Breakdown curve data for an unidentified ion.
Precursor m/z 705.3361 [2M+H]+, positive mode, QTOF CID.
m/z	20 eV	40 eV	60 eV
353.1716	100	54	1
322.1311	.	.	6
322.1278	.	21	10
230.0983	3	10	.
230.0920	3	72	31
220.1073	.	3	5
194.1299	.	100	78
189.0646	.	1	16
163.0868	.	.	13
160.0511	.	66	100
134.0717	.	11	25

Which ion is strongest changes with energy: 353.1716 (C18H21N6O2+) at the low end, 160.0511 (C8H6N3O+) at the high end.
Write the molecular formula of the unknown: C18H20N6O2. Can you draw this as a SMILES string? CN1C(=O)CCC(C(=O)Nc2nc3ccccc3[nH]2)C1c1ccnn1C.
